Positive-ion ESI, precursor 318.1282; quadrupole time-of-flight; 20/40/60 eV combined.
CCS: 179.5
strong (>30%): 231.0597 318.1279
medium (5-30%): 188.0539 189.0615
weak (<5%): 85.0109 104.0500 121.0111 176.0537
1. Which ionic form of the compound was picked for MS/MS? [M+H]+
2. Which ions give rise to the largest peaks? 231.0597 C12H11N2OS+, 189.0615 C11H11NS+, 188.0539 C11H10NS+
3. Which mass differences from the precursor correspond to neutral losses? C4H9NO (morpholine) to 231.0597
4. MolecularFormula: C16H19N3O2S
5. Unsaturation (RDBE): 9
6. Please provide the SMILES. Cc1nc(-c2ccccc2)sc1CNC(=O)N1CCOCC1
